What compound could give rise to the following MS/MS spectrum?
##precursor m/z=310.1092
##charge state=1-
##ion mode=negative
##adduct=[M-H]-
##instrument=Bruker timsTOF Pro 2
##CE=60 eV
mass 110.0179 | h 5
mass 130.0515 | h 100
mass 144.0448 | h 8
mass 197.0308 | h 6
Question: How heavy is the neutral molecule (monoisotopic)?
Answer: 311.1169
Question: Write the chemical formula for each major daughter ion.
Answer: 144.0448 C9H6NO-, 130.0515 C5H8NO3-, 110.0179 C6H3FO-
Question: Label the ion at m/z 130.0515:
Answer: C5H8NO3-
Question: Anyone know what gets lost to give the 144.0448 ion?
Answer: C6H11FO4
Question: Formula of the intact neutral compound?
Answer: C15H18FNO5
Question: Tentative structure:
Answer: COc1cccc(CCC(=O)N2CCOC(C(=O)O)C2)c1F
